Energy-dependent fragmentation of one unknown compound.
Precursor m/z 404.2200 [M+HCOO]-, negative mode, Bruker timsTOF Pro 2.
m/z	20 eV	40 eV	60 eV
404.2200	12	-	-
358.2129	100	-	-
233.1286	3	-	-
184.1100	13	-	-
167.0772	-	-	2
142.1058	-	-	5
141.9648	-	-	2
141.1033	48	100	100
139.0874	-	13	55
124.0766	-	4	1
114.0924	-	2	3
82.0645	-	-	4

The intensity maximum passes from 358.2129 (C20H28N3O3-) at low energy to 141.1033 (C7H13N2O-) at high energy.
Fragment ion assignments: 358.2129 C20H28N3O3-, 184.1100 C8H14N3O2-, 141.1033 C7H13N2O-, 139.0874 C7H11N2O-. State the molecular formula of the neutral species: C20H29N3O3. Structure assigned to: 2-({[(6-methoxy-1,2,3,4-tetrahydronaphthalen-1-yl)methyl]carbamoyl}amino)-N-methylcyclopentane-1-carboxamide. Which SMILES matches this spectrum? CNC(=O)C1CCCC1NC(=O)NCC1CCCc2cc(OC)ccc21.
